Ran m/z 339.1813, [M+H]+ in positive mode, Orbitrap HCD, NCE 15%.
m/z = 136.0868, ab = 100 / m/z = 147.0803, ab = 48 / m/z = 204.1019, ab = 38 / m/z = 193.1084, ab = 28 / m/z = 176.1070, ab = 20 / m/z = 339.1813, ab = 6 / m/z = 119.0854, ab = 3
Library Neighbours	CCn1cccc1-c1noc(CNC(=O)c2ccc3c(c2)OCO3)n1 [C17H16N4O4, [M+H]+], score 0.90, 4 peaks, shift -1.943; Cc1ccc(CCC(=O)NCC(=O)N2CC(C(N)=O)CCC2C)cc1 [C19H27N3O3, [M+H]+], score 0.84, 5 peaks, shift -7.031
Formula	C19H22N4O2
Precursor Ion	C19H23N4O2+
Smiles	CCn1cccc1-c1noc(CNC(=O)CCc2cccc(C)c2)n1
